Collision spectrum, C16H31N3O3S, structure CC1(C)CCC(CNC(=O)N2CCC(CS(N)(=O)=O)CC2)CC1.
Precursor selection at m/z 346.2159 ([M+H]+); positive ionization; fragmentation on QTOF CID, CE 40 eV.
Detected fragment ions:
mass/charge,RelativeIntensity
79.0550,3
81.0706,7
82.0656,6
95.0498,4
98.0969,53
106.0656,2
124.0766,11
162.0590,31
179.0857,100
188.0388,3
205.0649,6
CCS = 185.3
